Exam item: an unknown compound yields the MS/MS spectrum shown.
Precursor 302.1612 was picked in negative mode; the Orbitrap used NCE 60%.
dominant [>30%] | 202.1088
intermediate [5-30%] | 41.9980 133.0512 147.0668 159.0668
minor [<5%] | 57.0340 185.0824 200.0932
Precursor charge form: [M-H]-
Calc. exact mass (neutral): 303.1695
Report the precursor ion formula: C15H20N5O2-
Which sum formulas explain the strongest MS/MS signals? 202.1088 C10H12N5-; 159.0668 C8H7N4-; 147.0668 C7H7N4-; 133.0512 C6H5N4-; 41.9980 CNO-
Deduce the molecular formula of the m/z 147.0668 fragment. C7H7N4-
Identify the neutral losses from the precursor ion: C5H8O2 (C5H8O2 (Boc group as isobutene + CO2)) to 202.1088
Substructure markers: 41.9980 = cyanate
Which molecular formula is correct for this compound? C15H21N5O2
Output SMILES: CC(C)(C)OC(=O)N1CCN(c2ncnc3cc[nH]c23)CC1
